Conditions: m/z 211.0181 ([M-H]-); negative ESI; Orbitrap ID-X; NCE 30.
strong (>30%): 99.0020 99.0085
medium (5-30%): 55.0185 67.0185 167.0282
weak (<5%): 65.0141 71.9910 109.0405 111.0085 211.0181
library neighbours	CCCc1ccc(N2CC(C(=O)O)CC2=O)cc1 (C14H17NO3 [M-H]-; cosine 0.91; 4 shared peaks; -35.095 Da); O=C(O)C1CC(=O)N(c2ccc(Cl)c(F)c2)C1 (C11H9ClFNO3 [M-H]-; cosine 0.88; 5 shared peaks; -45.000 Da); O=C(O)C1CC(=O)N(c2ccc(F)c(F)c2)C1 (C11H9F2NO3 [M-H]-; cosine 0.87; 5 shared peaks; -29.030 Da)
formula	C8H8N2O3S
fragments	167.0282 C7H7N2OS-, 99.0085 C4H3O3-, 99.0020 C3H3N2S-
neutral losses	CO2 (carbon dioxide) to 167.0282
smiles	O=C(O)C1CC(=O)N(c2nccs2)C1
